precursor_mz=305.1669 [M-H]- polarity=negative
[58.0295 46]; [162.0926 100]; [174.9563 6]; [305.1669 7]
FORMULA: C20H22N2O
FRAGMENTS: 162.0926 C10H12NO-, 58.0295 C2H4NO-
GROUPS: amide; benzene ring; indole
SMILES: Cc1cc2cc(CNC(=O)CCCc3ccccc3)ccc2[nH]1
INSTRUMENT: Orbitrap ID-X
COLLISION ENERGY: NCE 30%
